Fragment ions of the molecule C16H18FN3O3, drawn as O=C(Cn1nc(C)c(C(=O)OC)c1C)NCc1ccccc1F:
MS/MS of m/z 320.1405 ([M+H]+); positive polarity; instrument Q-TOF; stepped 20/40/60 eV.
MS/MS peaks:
83.0304 8
109.0457 100 C7H6F+
135.0562 4
138.0559 2
167.0825 20
288.1155 5 C15H15FN3O2+
320.1413 63 C16H19FN3O3+
